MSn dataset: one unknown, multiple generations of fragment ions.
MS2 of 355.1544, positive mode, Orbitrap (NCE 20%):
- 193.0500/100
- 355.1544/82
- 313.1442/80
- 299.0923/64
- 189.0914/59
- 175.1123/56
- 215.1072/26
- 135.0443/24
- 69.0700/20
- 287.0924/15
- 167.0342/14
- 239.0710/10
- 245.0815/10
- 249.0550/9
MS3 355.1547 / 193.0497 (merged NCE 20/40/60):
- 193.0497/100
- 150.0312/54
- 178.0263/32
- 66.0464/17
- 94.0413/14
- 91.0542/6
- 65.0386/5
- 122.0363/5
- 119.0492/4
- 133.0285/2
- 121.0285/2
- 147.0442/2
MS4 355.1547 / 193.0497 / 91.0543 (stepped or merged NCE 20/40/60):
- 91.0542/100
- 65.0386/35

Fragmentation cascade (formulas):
C21H23O5+, minus C11H14O gives C10H9O4+, minus C3H2O4 gives C7H7+
{"adduct": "[M+H]+", "formula": "C21H22O5", "class": "Phenylpropanoids and polyketides > Linear 1,3-diarylpropanoids > Chalcones and dihydrochalcones", "name": "Licochalcone D", "smiles": "c1(C=CC(=O)c2ccc(O)c(CC=C(C)C)c2)ccc(O)c(O)c1OC"}
